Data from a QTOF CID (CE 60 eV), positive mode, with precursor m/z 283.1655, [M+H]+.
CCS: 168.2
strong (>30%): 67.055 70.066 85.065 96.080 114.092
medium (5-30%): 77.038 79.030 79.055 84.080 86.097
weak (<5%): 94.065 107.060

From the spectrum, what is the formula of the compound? C14H22N2O4
Candidate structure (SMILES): O=C(CN1CCCCC(O)C1=O)N1CC2(CCOC2)C1
